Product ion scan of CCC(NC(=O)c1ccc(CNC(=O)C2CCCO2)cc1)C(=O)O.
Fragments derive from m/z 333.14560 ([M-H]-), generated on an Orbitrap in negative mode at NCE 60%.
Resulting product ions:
41.99796  11%; 72.00845  4%; 84.04480  25%; 96.04482  3%; 114.05537  100%; 119.04956  3%; 130.08667  2%; 204.10234  6%
